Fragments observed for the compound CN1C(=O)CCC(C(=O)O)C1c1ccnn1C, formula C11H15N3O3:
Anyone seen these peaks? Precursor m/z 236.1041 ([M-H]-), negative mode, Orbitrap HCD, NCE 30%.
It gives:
81.046 33% <C4H5N2-> | 135.093 100% <C8H11N2-> | 192.114 10% <C10H14N3O->
